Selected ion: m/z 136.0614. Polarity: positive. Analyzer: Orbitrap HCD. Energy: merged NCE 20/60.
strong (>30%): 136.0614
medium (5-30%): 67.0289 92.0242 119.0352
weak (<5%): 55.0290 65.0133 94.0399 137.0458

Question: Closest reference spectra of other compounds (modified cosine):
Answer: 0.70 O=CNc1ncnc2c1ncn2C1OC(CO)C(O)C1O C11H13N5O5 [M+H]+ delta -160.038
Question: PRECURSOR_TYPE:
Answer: [M+H]+
Question: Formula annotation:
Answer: C5H5N5
Question: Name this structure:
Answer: adenine
Question: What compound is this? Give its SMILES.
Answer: Nc1ncnc2nc[nH]c12
Question: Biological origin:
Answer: Homo sapiens, Escherichia coli, among others
